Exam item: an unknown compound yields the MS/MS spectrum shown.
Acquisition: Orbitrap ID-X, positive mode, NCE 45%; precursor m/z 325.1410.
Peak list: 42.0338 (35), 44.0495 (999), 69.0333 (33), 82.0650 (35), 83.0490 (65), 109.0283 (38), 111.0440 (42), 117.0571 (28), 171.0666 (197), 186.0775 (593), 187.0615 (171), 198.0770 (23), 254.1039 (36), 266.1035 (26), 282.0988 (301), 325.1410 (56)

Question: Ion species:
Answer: [M+H]+
Question: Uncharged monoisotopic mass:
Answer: 324.1335
Question: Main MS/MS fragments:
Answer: 282.0988 C14H12N5O2+; 254.1039 C13H12N5O+; 186.0775 C9H8N5+; 83.0490 C5H7O+; 82.0650 C5H8N+; 69.0333 C4H5O+; 44.0495 C2H6N+; 42.0338 C2H4N+
Question: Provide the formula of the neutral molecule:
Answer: C16H16N6O2
Question: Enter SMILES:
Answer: c1(-c2noc(C34CNCC3COC4)n2)ccnc(-n2cccn2)c1
